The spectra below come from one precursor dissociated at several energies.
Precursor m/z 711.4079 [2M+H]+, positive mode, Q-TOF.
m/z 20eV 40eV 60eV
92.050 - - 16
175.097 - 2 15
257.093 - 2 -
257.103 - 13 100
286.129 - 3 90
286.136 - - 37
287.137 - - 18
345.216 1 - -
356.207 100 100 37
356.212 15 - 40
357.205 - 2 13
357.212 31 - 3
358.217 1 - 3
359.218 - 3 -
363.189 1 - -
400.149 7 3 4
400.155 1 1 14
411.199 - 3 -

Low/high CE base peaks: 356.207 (C19H26N5O2+) / 257.103 (C13H13N4O2+).
1. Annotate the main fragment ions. 356.207 C19H26N5O2+, 286.129 C14H16N5O2+, 257.103 C13H13N4O2+, 175.097 C9H11N4+, 92.050 C6H6N+
2. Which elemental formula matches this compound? C19H25N5O2
3. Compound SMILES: CCC(CC)N1CC(C(=O)Nc2cnn(Cc3ccccn3)c2)CC1=O
